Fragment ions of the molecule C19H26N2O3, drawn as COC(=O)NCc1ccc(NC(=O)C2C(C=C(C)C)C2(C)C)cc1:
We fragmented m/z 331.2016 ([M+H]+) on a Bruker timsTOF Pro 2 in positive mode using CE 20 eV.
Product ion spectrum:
69.0709 17 C5H9+
106.0658 23 C7H8N+
125.1330 11 C9H17+
151.1127 12 C10H15O+
207.0771 23 C10H11N2O3+
244.1704 100 C16H22NO+
256.1703 32 C17H22NO+
331.2022 26 C19H27N2O3+
